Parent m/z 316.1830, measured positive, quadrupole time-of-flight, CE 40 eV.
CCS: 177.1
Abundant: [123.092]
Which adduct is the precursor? [M+H]+
Mass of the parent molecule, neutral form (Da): 315.1747
Which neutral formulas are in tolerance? C17H27ClFNO (-2.5 ppm), C18H22FN3O (+3.3 ppm), C18H25N3S (-3.8 ppm), C11H19F2N9 (+8.2 ppm); 22 CHNOPSFCl formulas within 10 ppm
Molecular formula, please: C18H22FN3O
What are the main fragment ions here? 123.092 C7H11N2+
SMILES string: Cc1nn(C)c(C)c1CCC(=O)N1CCCc2ccc(F)cc21
